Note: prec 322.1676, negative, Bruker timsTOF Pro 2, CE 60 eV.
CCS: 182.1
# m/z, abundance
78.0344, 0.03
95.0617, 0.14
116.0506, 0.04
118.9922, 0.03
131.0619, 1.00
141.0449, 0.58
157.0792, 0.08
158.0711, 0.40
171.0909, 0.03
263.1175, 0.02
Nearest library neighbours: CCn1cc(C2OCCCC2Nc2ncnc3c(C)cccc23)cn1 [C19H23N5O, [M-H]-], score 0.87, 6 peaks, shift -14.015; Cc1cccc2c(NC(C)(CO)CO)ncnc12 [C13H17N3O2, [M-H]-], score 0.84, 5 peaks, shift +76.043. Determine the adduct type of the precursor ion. [M-H]-. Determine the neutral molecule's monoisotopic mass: 323.1746. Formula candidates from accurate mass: C18H21N5O (+0.8 ppm), C13H21F4N5 (+4.9 ppm), C18H26FNOS (+9.2 ppm); 23 CHNOPSFCl formulas within 10 ppm. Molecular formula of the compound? C18H21N5O. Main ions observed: 158.0711 C9H8N3-; 141.0449 C9H5N2-; 131.0619 C8H7N2-. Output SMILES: Cc1cccc2c(NC3CCOC3c3cnn(C)c3C)ncnc12.
